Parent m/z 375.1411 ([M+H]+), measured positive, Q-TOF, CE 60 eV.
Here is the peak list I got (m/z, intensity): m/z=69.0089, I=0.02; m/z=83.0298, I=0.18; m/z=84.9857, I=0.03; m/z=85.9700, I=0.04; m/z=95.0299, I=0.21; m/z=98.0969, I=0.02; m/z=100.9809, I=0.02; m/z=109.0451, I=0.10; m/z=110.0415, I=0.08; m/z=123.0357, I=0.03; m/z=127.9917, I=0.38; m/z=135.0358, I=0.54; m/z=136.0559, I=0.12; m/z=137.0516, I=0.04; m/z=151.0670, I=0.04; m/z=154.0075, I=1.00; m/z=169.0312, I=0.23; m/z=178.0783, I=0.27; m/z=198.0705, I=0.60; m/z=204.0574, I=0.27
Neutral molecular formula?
C17H19FN6OS
Which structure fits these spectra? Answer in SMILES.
CCC(CC)c1nnc(NC(=O)c2nc(C)n(-c3ccc(F)cc3)n2)s1
